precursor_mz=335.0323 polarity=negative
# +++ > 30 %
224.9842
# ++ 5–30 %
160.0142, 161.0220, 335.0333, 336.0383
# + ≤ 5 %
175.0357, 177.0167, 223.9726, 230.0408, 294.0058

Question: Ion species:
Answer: [M-H]-
Question: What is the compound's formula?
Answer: C12H11F3N2O4S
Question: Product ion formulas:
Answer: 224.9842 C7H4F3O3S-; 161.0220 C7H4F3O-; 160.0142 C7H3F3O-
Question: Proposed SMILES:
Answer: Cc1noc(C)c1NS(=O)(=O)c1cc(O)cc(C(F)(F)F)c1
Question: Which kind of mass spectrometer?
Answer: Bruker timsTOF Pro 2
Question: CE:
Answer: 20 eV
Question: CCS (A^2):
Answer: 168.8
